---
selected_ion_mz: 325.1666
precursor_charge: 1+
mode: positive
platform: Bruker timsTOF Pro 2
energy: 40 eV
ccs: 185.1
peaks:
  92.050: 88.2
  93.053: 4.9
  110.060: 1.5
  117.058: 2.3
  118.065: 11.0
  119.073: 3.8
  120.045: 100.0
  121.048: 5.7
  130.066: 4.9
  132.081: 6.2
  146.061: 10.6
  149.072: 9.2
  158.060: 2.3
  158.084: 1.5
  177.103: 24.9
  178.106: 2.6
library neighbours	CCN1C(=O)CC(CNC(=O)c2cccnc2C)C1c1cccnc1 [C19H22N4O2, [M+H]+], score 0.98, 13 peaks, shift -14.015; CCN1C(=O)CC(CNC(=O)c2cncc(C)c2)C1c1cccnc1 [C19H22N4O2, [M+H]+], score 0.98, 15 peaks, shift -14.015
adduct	[M+H]+
candidate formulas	C18H20N4O2 (+2.2 ppm), C17H25ClN2O2 (-3.5 ppm), C11H25N4O5P (+9.5 ppm); 34 CHNOPSFCl formulas within 10 ppm
formula	C18H20N4O2
fragments	177.103 C10H13N2O+, 120.045 C7H6NO+, 92.050 C6H6N+
smiles	Cc1cncc(C(=O)NCC2CC(=O)N(C)C2c2cccnc2)c1
